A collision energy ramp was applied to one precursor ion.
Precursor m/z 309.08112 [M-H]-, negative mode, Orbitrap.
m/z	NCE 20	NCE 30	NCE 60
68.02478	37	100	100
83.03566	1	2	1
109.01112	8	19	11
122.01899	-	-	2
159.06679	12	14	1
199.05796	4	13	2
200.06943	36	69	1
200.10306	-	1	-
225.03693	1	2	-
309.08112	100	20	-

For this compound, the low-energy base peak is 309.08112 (C16H13N4OS-) and the high-energy base peak is 68.02478 (C2H2N3-).
1. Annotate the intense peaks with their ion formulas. 200.06943 C10H8N4O-; 199.05796 C13H11S-; 109.01112 C6H5S-; 68.02478 C2H2N3-
2. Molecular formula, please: C16H14N4OS
3. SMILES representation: O=C(Nn1cnnc1)C(Sc1ccccc1)c1ccccc1
